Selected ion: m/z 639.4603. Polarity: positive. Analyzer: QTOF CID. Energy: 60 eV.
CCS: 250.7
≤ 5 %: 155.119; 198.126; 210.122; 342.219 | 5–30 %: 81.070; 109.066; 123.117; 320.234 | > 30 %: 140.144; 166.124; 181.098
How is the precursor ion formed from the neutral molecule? [2M+H]+. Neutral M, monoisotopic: 319.2260. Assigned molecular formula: C18H29N3O2. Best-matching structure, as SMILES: Cc1noc(C)c1CCCNC(=O)N1CC(C)C2CCCCC21.
